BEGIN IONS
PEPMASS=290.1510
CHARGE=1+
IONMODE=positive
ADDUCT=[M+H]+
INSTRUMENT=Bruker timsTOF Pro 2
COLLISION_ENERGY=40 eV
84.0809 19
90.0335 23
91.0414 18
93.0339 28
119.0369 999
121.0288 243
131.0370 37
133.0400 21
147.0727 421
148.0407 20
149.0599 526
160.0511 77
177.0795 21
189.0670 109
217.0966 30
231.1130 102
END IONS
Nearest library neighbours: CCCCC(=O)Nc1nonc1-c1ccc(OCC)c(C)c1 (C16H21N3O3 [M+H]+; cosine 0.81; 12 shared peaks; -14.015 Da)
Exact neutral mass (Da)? 289.1426
Neutral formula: C15H19N3O3
Which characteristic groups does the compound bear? amide, benzene ring
Tentative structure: c1cc(-c2nonc2NC(=O)CC(C)C)ccc1OCC
